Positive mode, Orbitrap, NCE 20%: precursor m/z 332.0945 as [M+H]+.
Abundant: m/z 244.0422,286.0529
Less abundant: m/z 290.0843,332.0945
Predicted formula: C17H17NO4S. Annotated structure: N(C(C)=O)c1sc(C(C)=O)c(-c2ccccc2)c1C(=O)OCC. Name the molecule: ethyl 5-acetyl-2-(acetylamino)-4-phenylthiophene-3-carboxylate.
